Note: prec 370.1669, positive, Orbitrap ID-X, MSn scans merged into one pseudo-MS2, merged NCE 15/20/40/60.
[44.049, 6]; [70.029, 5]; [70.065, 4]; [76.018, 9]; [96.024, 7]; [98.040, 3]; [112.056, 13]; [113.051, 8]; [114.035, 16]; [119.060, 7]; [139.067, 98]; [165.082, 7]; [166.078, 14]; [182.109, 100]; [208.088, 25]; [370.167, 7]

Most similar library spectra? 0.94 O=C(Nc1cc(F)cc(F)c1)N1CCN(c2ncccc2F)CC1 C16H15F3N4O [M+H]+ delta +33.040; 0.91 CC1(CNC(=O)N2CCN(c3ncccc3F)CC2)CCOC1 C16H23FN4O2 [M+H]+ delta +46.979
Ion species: [M+H]+
What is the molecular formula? C19H20FN5O2
Which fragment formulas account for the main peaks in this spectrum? 208.088 C10H11FN3O+; 182.109 C9H13FN3+; 166.078 C8H9FN3+; 139.067 C7H8FN2+; 76.018 C5H2N+
Rings/DBs: 12
What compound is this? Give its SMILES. O=C1NCCc2ccc(NC(=O)N3CCN(c4ncccc4F)CC3)cc21
